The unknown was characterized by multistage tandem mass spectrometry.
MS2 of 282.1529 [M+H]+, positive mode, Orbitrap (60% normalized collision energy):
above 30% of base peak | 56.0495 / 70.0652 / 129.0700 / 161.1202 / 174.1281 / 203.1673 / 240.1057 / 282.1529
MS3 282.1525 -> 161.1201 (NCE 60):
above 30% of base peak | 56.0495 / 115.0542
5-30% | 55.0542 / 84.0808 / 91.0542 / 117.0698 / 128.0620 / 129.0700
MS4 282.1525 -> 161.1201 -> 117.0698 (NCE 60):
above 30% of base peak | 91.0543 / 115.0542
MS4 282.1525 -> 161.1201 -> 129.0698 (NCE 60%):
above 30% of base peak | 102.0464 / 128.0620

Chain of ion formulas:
C15H24NO2S+ -(C4H9O2S)-> C11H15N+ -(C2H6N)-> C9H9+
C15H24NO2S+ -(C4H9O2S)-> C11H15N+ -(CH6N)-> C10H9+
1. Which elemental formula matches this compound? C15H23NO2S
2. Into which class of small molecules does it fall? Phenylpiperidines
3. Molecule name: Pridopidine
4. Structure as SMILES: c1ccc(C2CCN(CCC)CC2)cc1S(C)(=O)=O
